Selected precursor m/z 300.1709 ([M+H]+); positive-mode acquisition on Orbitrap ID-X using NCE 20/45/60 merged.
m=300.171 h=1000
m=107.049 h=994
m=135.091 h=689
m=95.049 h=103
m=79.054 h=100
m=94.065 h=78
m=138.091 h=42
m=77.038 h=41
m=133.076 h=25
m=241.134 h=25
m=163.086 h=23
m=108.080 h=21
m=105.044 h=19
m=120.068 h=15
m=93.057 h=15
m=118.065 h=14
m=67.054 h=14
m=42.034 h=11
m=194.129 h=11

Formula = C17H21N3O2
Fragments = 138.091 C8H12NO+, 135.091 C8H11N2+, 107.049 C7H7O+, 95.049 C6H7O+, 94.065 C6H8N+, 79.054 C6H7+, 77.038 C6H5+
Diagnostic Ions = 77.038 = phenyl
Groups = amide, phenol, benzene ring, pyrazole
Smiles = CN(Cc1cccc(O)c1)C(=O)C1CCc2cnn(C)c2C1
